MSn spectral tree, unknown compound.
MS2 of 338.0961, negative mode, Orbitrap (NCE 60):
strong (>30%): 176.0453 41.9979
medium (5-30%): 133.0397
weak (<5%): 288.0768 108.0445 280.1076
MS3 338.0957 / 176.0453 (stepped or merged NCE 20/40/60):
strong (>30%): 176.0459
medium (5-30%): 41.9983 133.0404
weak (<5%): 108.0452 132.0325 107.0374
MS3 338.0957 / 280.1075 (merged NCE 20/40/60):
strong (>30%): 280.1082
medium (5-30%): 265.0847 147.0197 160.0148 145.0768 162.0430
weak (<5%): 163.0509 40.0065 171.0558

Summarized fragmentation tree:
C18H16N3O2S-, minus C2H2S gives C16H14N3O2-
Question: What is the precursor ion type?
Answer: [M-H]-
Question: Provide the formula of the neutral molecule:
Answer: C18H17N3O2S
Question: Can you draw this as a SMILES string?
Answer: Cc1ccc(-c2nc(NC(=O)c3ccc(=O)n(C)c3)sc2C)cc1
